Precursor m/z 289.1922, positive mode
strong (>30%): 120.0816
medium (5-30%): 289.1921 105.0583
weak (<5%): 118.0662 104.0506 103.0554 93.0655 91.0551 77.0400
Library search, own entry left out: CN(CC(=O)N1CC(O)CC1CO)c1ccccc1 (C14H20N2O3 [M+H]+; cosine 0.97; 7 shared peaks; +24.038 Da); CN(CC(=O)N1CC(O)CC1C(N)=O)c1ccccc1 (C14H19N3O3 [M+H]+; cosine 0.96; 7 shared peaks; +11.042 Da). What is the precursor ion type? [M+H]+. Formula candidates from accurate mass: C10H24N8S (+1.6 ppm), C17H24N2O2 (+4.0 ppm), C7H22F2N8O2 (+5.4 ppm); 13 CHNOPSFCl formulas within 10 ppm. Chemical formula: C17H24N2O2. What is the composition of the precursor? C17H25N2O2+. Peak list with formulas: 120.0816 C8H10N+; 105.0583 C7H7N+; 104.0506 C7H6N+; 77.0400 C6H5+. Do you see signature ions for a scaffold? 77.0400 = phenyl. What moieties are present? amide; aniline nitrogen; benzene ring; piperidine. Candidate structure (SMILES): C=CCOC1CCN(C(=O)CN(C)c2ccccc2)CC1. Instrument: Bruker timsTOF Pro 2. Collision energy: 20/40/60 eV combined.
